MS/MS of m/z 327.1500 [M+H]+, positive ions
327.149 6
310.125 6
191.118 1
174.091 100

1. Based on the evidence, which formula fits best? C19H19FN2O2
2. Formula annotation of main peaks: 310.125 C19H17FNO2+; 174.091 C11H12NO+
3. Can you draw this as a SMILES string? COc1ccc2[nH]cc(CCNC(=O)Cc3ccc(F)cc3)c2c1
4. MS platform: Orbitrap ID-X
5. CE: NCE 20
